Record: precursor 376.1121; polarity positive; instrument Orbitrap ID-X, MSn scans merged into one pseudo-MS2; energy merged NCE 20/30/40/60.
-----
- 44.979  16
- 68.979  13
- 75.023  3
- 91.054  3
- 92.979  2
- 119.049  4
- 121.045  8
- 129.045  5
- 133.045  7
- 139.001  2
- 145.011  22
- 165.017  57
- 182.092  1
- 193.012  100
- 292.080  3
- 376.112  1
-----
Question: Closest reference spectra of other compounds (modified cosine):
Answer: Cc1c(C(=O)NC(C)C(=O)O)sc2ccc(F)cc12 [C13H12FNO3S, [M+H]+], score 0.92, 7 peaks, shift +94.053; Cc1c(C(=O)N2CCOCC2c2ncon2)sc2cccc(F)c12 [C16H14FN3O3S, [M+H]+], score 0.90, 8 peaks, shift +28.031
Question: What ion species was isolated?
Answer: [M+H]+
Question: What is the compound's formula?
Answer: C18H18FN3O3S
Question: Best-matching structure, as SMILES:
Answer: COC1CC(c2nnc(C)o2)N(C(=O)c2sc3ccc(F)cc3c2C)C1
